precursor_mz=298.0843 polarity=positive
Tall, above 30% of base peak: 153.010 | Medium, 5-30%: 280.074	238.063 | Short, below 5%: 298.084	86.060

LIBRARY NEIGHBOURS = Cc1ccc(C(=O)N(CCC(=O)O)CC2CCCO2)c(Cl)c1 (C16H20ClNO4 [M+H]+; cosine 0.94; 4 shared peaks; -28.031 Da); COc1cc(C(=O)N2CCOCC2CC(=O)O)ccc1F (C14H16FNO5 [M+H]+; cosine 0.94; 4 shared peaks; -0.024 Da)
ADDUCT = [M+H]+
FORMULA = C14H16ClNO4
PRECURSOR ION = C14H17ClNO4+
GROUPS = carboxylic acid, amide, benzene ring, morpholine, aryl chloride
SMILES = C1COCC(CC(=O)O)N1C(=O)c1cccc(C)c1Cl
NAME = 2-[4-(2-chloro-3-methylbenzoyl)morpholin-3-yl]acetic acid
INSTRUMENT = Orbitrap ID-X
COLLISION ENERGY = 20% (normalized)
